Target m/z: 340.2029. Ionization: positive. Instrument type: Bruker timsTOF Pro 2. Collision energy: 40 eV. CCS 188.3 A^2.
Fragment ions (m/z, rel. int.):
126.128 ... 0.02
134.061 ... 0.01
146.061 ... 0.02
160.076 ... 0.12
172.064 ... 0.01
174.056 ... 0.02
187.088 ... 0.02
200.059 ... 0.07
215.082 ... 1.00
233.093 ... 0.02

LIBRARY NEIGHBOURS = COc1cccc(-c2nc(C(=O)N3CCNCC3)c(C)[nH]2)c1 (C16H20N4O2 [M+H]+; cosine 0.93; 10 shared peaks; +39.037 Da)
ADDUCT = [M+H]+
NEUTRAL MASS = 339.1947
FORMULA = C20H25N3O2
GROUPS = amide; methoxy; benzene ring; imidazole
SMILES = COc1cccc(-c2nc(C(=O)N(C3CCCC3)C3CC3)c(C)[nH]2)c1
